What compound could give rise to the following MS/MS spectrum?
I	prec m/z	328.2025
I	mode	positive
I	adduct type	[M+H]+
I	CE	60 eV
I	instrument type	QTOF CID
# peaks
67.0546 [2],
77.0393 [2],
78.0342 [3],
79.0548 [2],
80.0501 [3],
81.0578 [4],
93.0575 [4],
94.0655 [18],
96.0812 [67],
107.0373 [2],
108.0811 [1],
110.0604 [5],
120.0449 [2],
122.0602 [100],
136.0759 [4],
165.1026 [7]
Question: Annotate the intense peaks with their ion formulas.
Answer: 165.1026 C9H13N2O+, 122.0602 C7H8NO+, 110.0604 C6H8NO+, 96.0812 C6H10N+, 94.0655 C6H8N+
Question: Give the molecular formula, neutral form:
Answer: C19H25N3O2
Question: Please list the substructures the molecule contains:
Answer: amide, tertiary amine, benzene ring, piperidine
Question: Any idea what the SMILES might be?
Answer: c1cccc(C(C)C)c1NC(=O)CN1CCC(c2ncco2)CC1
